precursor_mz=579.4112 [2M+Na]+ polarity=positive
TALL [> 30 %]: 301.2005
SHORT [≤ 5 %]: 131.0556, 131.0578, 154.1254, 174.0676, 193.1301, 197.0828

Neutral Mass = 278.2107
Formula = C15H26N4O
Fragments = 301.2005 C15H26N4NaO+
Smiles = CC(NC(=O)N1CCCC(C)(C)CC1)c1cnn(C)c1
Instrument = Bruker timsTOF Pro 2
Collision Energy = 60 eV
Ccs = 243.6
